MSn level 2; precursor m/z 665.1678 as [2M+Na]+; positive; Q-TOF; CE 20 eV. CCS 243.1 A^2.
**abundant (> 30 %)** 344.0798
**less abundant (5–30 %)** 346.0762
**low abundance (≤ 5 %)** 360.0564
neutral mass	321.0896
formula	C13H15N5O3S
rdbe	9
